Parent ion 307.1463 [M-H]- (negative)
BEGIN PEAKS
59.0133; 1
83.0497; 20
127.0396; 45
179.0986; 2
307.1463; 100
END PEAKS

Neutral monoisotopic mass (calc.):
308.1536
Provide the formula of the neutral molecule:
C16H21FN2O3
Inferred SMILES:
C1CN(C(=O)CC(C)CC(=O)O)CCN1c1ccc(F)cc1
Which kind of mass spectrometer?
Orbitrap ID-X
Which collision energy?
20% (normalized)
